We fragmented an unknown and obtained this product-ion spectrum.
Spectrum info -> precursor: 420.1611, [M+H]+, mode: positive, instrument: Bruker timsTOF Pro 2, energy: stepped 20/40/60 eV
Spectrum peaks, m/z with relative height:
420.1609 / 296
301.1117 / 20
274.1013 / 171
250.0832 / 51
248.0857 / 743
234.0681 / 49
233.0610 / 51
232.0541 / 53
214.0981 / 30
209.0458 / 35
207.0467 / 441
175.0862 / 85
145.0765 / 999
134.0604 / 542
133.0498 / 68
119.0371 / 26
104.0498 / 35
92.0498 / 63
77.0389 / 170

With [M+H]+ as the ion type, we get M = 420.1611 - 1.0073 = 419.1538.
formula_candidates=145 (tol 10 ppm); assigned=C21H21N7OS; error=+2.4 ppm; rdbe=15
Diagnostic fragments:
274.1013 C14H16N3OS+, loss of C7H6N4
248.0857 C12H14N3OS+, loss of C9H8N4
234.0681 C11H12N3OS+, loss of C10H10N4
232.0541 C11H10N3OS+, loss of C10H12N4
77.0389 C6H5+, loss of C15H17N7OS; phenyl
Q: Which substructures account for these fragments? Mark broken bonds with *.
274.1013 *C(C)Sc1nnc(-c2ccc(OC)cc2)n1CC=C
248.0857 *Sc1nnc(-c2ccc(OC)cc2)n1CC=C
234.0681 *C(C)Sc1nnc(-c2ccc(OC)cc2)n1*
77.0389 *c1ccccc1
It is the C21H21N7OS compound drawn as c1(C(C)Sc2nnc(-c3ccc(OC)cc3)n2CC=C)nnnn1-c1ccccc1.
